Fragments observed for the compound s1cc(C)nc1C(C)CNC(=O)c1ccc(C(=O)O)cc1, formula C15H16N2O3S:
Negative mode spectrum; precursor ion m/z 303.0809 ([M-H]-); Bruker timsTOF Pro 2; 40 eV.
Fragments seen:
70.9967 48
76.0319 3 C6H4-
84.9996 11 C3H3NS-
111.0144 8 C5H5NS-
120.0454 19 C7H6NO-
124.0211 2 C6H6NS-
126.0386 100 C6H8NS-
187.0881 4
CCS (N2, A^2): 186.3
